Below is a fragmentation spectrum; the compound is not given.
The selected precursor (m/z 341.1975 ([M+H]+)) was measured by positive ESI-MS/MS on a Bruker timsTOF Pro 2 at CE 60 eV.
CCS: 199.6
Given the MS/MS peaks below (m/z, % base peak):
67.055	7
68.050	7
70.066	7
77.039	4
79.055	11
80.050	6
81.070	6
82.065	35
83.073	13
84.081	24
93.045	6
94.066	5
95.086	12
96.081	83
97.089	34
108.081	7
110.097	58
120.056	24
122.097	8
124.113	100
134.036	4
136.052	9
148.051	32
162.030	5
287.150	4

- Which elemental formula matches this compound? C19H24N4O2
- In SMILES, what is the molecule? c1cc(OCC2CC2)ncc1-c1noc(C23CCCN(CCC2)C3)n1
